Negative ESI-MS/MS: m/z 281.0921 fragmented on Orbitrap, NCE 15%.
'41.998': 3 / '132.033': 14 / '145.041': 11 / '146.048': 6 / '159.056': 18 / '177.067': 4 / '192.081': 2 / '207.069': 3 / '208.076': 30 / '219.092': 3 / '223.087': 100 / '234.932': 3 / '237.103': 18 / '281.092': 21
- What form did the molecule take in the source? [M-H]-
- Possible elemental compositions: C11H15ClN6O (-0.7 ppm), C8H18N4O5S (-1.5 ppm), C13H18ClF3O (-1.6 ppm), C16H14N2O3 (-3.8 ppm); 18 CHNOPSFCl formulas within 5 ppm
- Candidate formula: C16H14N2O3
- Write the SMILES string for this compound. O=C(O)COc1nn(Cc2ccccc2)c2ccccc12
- What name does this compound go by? bendazac
